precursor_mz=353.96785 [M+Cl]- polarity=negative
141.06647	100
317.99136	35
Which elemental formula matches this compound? C10H14BrN3O2S. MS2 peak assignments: 317.99136 C10H13BrN3O2S-, 141.06647 C6H9N2O2-. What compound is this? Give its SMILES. CC(C)C(NC(=O)Nc1cscc1Br)C(N)=O. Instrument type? Orbitrap ID-X. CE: NCE 20%.
